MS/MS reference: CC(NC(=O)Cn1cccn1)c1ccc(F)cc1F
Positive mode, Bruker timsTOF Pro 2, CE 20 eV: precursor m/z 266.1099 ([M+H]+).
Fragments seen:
|mz|RA|
|:---|:---|
|81.0459|37|
|121.0456|34|
|126.0670|186|
|141.0518|1000|
